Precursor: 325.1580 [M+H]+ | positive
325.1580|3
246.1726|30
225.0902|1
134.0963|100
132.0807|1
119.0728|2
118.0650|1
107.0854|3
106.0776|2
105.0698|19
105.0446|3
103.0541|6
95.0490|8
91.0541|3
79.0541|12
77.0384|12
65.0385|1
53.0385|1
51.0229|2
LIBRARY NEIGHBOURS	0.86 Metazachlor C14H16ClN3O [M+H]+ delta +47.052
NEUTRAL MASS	324.1508
FORMULA	C16H24N2O3S
FRAGMENTS	246.1726 C15H22N2O+, 134.0963 C9H12N+, 105.0698 C8H9+
DIAGNOSTIC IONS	77.0384 = phenyl
SMILES	Cc1cccc(N(CC(=O)NC2CCCC2)S(C)(=O)=O)c1C
INSTRUMENT	Orbitrap ID-X, MSn scans merged into one pseudo-MS2
COLLISION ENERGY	NCE 15/20/40/60 merged
